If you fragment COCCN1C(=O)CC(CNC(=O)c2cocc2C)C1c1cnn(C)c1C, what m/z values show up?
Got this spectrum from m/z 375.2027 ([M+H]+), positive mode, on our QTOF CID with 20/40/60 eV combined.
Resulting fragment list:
big peaks [over 30%]: m/z 154.087
mid-size peaks [5 to 30%]: m/z 279.133; 250.155; 218.126; 175.088; 147.093; 142.086; 135.093
CCS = 280.1
